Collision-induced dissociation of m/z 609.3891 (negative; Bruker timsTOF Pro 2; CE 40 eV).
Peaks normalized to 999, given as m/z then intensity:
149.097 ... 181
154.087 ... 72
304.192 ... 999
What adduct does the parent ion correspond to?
[2M-H]-
How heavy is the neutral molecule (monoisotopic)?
305.1991
What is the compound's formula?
C18H27NO3
Ion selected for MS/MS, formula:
C36H53N2O6-
Note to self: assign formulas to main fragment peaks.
304.192 C18H26NO3-; 154.087 C8H12NO2-; 149.097 C10H13O-
Functional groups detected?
carboxylic acid, tertiary amine, benzene ring, piperidine
Compound:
1-{2-[3-methyl-4-(propan-2-yl)phenoxy]ethyl}piperidine-3-carboxylic acid
Q: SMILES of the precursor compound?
Cc1cc(OCCN2CCCC(C(=O)O)C2)ccc1C(C)C
